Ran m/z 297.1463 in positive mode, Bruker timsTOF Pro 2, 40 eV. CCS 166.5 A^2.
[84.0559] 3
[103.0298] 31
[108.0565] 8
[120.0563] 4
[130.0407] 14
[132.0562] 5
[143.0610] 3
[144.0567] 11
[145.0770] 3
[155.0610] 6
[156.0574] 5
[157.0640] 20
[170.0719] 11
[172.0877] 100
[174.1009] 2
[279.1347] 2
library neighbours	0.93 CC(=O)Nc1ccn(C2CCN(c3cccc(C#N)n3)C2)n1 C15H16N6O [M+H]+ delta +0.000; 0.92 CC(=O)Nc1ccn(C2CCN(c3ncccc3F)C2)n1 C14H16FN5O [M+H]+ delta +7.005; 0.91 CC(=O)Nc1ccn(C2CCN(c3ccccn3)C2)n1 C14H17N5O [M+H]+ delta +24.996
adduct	[M+H]+
candidate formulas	C15H16N6O (+1.6 ppm), C15H24N2S2 (+3.1 ppm), C8H21N6O4P (+9.6 ppm); 30 CHNOPSFCl formulas within 10 ppm
formula	C15H16N6O
precursor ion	C15H17N6O+
smiles	CC(=O)Nc1ccn(C2CCN(c3ccc(C#N)cn3)C2)n1
